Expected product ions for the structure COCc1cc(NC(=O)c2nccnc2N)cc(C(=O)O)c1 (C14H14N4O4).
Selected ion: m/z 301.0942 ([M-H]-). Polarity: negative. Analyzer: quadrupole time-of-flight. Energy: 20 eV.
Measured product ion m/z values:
           m/z  intensity [%]
       94.0409             10
      206.0458              2
      212.0832              3
      214.0983             31
      239.0942             11
      257.1046            100
      301.0948             83
